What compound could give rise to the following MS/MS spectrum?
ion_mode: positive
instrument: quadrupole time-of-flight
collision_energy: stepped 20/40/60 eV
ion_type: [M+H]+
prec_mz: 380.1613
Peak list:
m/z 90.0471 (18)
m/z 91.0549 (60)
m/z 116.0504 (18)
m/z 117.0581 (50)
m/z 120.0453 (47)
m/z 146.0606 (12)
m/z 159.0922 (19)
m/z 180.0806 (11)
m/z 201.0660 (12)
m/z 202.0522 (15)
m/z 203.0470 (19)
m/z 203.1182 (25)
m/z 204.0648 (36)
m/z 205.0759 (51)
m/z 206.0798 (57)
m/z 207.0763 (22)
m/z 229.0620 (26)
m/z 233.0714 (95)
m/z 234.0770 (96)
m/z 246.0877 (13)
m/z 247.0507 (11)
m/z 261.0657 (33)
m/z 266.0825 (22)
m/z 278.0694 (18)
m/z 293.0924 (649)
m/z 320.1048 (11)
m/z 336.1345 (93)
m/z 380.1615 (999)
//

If [M+H]+ is correct, the neutral compound is 380.1613 - 1.0073 = 379.1540 Da.
We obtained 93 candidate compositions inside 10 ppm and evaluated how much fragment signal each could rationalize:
C21H21N3O4 +2.2 ppm, 96%
C19H26NO5P -2.2 ppm, 92%
C13H25N5O6S +3.9 ppm, 90%
C16H22ClN7O2 +4.4 ppm, 93%
Looks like C21H21N3O4 is the answer: fragments fit, +2.2 ppm, RDBE 13.
Fragment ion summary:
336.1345 C19H18N3O3+, loss of C2H4O
293.0924 C17H13N2O3+, loss of morpholine (C4H9NO)
261.0657 C16H9N2O2+, loss of C5H13NO2
233.0714 C15H9N2O+, loss of C6H13NO3
205.0759 C14H9N2+, loss of C7H13NO4
91.0549 C7H7+, loss of C14H15N3O4
With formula C21H21N3O4, the structure that explains the spectrum is COC(=O)c1ccc2c(=O)n(-c3ccc(C)cc3)c(N3CCOCC3)nc2c1.
